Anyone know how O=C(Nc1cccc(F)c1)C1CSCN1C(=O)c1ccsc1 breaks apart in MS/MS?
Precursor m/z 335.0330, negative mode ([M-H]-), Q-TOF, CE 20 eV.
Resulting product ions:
110.0414; I=0.14 [C6H5FN-] / 152.0175; I=0.08 [C7H6NOS-] / 162.0358; I=0.04 [C9H5FNO-] / 177.9968; I=0.10 [C8H4NO2S-] / 196.0238; I=0.12 [C9H7FNOS-] / 223.9848; I=0.04 [C9H6NO2S2-] / 289.0450; I=1.00 [C14H10FN2O2S-] / 335.0337; I=0.07 [C15H12FN2O2S2-]
Ion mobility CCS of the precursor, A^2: 174.8
